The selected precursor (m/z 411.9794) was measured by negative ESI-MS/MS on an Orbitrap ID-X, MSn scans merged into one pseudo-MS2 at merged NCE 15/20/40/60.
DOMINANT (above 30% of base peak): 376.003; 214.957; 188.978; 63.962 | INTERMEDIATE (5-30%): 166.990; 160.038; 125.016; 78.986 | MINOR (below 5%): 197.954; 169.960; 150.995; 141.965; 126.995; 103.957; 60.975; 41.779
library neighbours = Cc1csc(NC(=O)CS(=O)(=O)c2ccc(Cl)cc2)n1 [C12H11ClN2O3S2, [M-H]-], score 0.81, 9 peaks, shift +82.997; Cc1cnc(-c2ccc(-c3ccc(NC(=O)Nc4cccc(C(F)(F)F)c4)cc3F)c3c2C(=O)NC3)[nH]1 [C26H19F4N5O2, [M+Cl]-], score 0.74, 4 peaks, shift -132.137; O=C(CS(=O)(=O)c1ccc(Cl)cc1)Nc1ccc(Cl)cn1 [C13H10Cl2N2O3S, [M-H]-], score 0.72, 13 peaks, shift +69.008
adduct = [M+Cl]-
formula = C15H11ClF3NO3S
fragments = 376.003 C15H10ClF3NO3S-, 214.957 C8H4ClO3S-, 188.978 C7H6ClO2S-
smiles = O=C(CS(=O)(=O)c1ccc(Cl)cc1)Nc1ccc(C(F)(F)F)cc1
name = 2-(4-chlorobenzenesulfonyl)-N-[4-(trifluoromethyl)phenyl]acetamide
